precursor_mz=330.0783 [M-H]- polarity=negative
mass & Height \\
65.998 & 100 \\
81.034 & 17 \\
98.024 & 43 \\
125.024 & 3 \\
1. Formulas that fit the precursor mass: C17H14FNO5 (-0.1 ppm), C11H22ClNO6S (-0.2 ppm), C21H9N5 (-0.7 ppm); 37 CHNOPSFCl formulas within 5 ppm
2. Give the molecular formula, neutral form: C17H14FNO5
3. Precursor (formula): C17H13FNO5-
4. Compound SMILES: c1ccc(F)c(C2C(C(=O)OC)=C(N)Oc3cc(C)oc(=O)c32)c1
5. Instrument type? Orbitrap ID-X
6. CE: 60% (normalized)
